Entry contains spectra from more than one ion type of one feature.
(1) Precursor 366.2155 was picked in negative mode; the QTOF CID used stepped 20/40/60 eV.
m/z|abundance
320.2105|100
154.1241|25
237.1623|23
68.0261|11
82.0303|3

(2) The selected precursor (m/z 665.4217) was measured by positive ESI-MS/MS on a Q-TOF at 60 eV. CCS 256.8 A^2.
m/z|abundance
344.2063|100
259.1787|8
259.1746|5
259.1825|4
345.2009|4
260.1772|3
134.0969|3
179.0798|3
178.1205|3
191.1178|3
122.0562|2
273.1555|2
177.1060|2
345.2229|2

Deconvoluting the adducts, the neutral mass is 321.2173 from 366.2155 as [M+HCOO]-, 321.2162 from 665.4217 as [2M+Na]+.
Q: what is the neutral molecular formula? C16H27N5O2. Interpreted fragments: from the [M+HCOO]- precursor, 320.2105 C16H26N5O2-, 237.1623 C13H21N2O2-, 154.1241 C9H16NO-, 82.0303 C4H4NO-, 68.0261 C2H2N3-. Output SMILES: N(C(=O)CN1CCC(O)(Cn2ccnn2)C1)C1CCC(C)CC1.
